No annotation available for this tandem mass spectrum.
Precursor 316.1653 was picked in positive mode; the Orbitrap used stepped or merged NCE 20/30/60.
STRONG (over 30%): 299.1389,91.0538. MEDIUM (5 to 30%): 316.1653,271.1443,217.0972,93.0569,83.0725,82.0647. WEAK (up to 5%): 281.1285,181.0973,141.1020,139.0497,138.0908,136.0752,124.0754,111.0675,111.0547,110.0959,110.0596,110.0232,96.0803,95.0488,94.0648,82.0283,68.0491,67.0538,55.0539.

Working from [M+H]+: M = 316.1653 - 1.0073 = 315.1580 Da.
How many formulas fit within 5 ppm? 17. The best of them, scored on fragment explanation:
C17H21N3O3 -0.9 ppm, 99%
C12H22ClN7O +1.9 ppm, 99%
C11H22N7O2P +2.4 ppm, 94%
C10H21N9OS -3.0 ppm, 98%
C14H22FN3O4 -4.5 ppm, 94%
Coverage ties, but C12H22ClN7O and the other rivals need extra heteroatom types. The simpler C17H21N3O3 is right (-0.9 ppm; RDBE 9).
Fragment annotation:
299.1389 C17H19N2O3+, loss of ammonia (H3N)
271.1443 C16H19N2O2+, loss of formamide (or NH3 + CO) (CH3NO)
217.0972 C12H13N2O2+, loss of C5H9NO
93.0569 C6H7N+, loss of C11H15N2O3
91.0538 C7H7+, loss of C10H15N3O3; benzyl/tropylium
Bond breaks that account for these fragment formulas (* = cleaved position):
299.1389 *C(=O)C1CCN(C2CC(=O)N(Cc3ccccc3)C2=O)CC1
271.1443 *C1CCN(C2CC(=O)N(Cc3ccccc3)C2=O)CC1
91.0538 *Cc1ccccc1
Compound: 1-(1-benzyl-2,5-dioxopyrrolidin-3-yl)piperidine-4-carboxamide. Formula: C17H21N3O3. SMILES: NC(=O)C1CCN(C2CC(=O)N(Cc3ccccc3)C2=O)CC1.
Which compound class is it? Amino acids, peptides, and analogues
